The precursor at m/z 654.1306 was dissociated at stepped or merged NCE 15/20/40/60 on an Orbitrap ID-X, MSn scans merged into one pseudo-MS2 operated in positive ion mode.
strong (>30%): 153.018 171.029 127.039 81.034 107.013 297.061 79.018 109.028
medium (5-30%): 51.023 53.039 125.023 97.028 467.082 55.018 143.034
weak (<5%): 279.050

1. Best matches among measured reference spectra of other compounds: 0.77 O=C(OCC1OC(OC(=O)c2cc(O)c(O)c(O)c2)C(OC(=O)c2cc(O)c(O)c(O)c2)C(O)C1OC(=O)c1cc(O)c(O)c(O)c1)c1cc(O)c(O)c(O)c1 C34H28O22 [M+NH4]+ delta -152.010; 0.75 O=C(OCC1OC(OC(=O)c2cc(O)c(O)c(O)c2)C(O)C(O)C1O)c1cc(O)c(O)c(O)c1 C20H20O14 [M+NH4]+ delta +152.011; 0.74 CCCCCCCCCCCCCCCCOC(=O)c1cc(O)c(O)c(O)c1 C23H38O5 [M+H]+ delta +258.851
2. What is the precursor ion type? [M+NH4]+
3. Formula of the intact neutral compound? C27H24O18
4. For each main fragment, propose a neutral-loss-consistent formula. 171.029 C7H7O5+; 153.018 C7H5O4+; 127.039 C6H7O3+
5. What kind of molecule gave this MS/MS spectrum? Phenylpropanoids and polyketides > Tannins
6. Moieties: ester, phenol, alcohol, benzene ring
7. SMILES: O=C(OCC1OC(OC(=O)c2cc(O)c(O)c(O)c2)C(O)C(OC(=O)c2cc(O)c(O)c(O)c2)C1O)c1cc(O)c(O)c(O)c1
8. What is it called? 1,3,6-Tris-o-(3,4,5-trihydroxybenzoyl)hexopyranose
9. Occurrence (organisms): Euphorbia lunulata, Euphorbia fischeriana, Euphorbia fischeri
